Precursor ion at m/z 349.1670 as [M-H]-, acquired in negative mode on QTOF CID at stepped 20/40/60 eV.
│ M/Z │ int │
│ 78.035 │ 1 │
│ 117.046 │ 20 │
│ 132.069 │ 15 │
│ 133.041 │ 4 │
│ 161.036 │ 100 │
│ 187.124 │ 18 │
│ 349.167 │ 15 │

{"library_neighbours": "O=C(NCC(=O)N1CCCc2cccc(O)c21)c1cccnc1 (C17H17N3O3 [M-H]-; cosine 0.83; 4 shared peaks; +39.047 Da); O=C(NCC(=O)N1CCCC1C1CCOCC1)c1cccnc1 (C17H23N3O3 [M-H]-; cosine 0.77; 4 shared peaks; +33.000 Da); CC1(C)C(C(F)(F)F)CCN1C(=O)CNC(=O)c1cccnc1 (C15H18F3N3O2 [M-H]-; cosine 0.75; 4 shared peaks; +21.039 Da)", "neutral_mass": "350.1743", "formula": "C20H22N4O2", "fragments": "187.124 C12H15N2-; 161.036 C8H5N2O2-; 133.041 C7H5N2O-; 132.069 C8H8N2-; 117.046 C7H5N2-", "groups": "amide; aniline nitrogen; benzene ring; pyridine", "smiles": "O=C(NCC(=O)N1CCN(CC2CC2)c2ccccc21)c1cccnc1"}
